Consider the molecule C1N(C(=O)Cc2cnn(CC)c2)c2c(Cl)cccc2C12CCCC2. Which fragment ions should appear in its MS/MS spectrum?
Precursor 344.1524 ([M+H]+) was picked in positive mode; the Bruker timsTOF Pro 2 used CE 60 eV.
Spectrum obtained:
# abundant, >30%
81.0459 [C4H5N2+]	109.0770 [C6H9N2+]	130.0661 [C9H8N+]	140.0272 [C7H7ClN+]
# less abundant, 5-30%
143.0742 [C10H9N+]	144.0813 [C10H10N+]	164.0271 [C9H7ClN+]
# low abundance, <5%
77.0397 [C6H5+]	82.0665	137.0716 [C7H9N2O+]	156.0817 [C11H10N+]	157.0899 [C11H11N+]
